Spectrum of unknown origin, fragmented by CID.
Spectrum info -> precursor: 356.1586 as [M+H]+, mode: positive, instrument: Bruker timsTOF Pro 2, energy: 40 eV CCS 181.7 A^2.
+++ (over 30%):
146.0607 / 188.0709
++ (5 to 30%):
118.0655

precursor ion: C17H21F3N3O2+
formula: C17H20F3N3O2
smiles: CC(=O)N1CCc2cc(C(=O)N3CC(N)CCC3C(F)(F)F)ccc21
